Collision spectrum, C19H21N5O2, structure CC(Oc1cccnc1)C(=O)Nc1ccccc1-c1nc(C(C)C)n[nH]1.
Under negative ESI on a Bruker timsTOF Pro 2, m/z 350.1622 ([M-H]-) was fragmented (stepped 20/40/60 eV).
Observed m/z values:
S (> 30 %):
94.0299 [C5H4NO-]; 201.1147 [C11H13N4-]; 255.1254 [C14H15N4O-]; 350.1621 [C19H20N5O2-]
M (5–30 %):
185.0833 [C10H9N4-]; 211.0993 [C12H11N4-]; 227.1300 [C13H15N4-]; 278.1413 [C16H16N5-]
W (≤ 5 %):
186.0674; 186.0908; 195.0676 [C11H7N4-]; 202.0988; 237.1146 [C14H13N4-]
CCS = 188.5
